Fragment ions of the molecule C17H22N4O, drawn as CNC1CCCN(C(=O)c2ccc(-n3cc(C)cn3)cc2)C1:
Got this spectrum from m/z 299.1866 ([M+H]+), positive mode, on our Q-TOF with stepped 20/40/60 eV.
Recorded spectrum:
90.035 2 C6H4N+
103.055 4
128.063 3
130.066 9 C9H8N+
142.054 9 C9H6N2+
156.069 5 C10H8N2+
157.077 15 C10H9N2+
185.072 100 C11H9N2O+
268.145 11 C16H18N3O+
299.187 21 C17H23N4O+
CCS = 179.6
